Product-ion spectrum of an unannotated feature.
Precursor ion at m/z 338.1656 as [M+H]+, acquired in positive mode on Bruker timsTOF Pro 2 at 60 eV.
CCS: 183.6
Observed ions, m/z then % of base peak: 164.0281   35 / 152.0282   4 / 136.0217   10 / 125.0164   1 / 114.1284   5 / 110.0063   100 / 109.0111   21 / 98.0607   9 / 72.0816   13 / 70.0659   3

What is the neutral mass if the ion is [M+H]+? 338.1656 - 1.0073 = 337.1583 Da.
Even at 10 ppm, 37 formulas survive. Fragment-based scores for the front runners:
C12H24FN5O3S -0.2 ppm, 76%
C15H23N5O2S +3.2 ppm, 100%
C10H21F2N9S -7.6 ppm, 78%
C20H23N3S -8.7 ppm, 96%
C15H23N5O2S accounts for m/z 98.0607 as C5H8NO+, something the runner-up C20H23N3S cannot do.
The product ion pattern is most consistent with C15H23N5O2S (mass error +3.2 ppm, RDBE 7).
Annotated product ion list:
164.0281 C7H6N3S+, loss of C8H18N2O2
152.0282 C6H6N3S+, loss of C9H18N2O2
114.1284 C7H16N+, loss of C8H8N4O2S
98.0607 C5H8NO+, loss of C10H16N4OS
72.0816 C4H10N+, loss of C11H14N4O2S
70.0659 C4H8N+, loss of C11H16N4O2S
Putative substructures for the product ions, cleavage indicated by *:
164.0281 *Cc1nc(-c2cccs2)n[nH]1
152.0282 *c1nc(-c2cccs2)n[nH]1
114.1284 *N(CC(*)(C)C)C(C)C
98.0607 *CN(C(*)=O)C(C)C
Candidate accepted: CC(C)N(CC(C)(C)O)C(=O)NCc1nc(-c2cccs2)n[nH]1, C15H23N5O2S.
